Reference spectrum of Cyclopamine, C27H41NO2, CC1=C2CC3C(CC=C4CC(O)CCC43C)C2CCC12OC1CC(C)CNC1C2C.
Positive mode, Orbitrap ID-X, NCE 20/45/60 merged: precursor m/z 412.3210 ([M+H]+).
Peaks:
minor (0-5%): 145.101 [C11H13+], 126.127 [C8H16N+], 159.117 [C12H15+], 102.091 [C5H12NO+], 107.085 [C8H11+], 171.117 [C13H15+], 105.070 [C8H9+]. intermediate (5-30%): 109.101 [C8H13+], 114.091 [C6H12NO+], 67.054 [C5H7+], 84.081 [C5H10N+], 85.065 [C5H9O+], 81.070 [C6H9+], 157.101 [C12H13+], 133.101 [C10H13+]. dominant (30-100%): 412.321 [C27H42NO2+].
